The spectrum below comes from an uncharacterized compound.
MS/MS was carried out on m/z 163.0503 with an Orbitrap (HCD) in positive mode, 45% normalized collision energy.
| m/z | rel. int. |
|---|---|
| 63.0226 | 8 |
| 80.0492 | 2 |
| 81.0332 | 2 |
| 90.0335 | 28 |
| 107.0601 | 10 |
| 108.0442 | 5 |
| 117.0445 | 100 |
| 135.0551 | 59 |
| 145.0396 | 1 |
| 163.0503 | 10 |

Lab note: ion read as [M+H]+, so M = 163.0503 - 1.0073 = 162.0430 Da.
At 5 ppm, C8H6N2O2 stands as the lone formula (error +0.6 ppm, RDBE 7).
How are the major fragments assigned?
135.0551 C7H7N2O+, loss of carbon monoxide (CO)
117.0445 C7H5N2+, loss of formic acid (or H2O + CO) (CH2O2)
Match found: C8H6N2O2 / O=C(O)c1cc2cccn2cn1
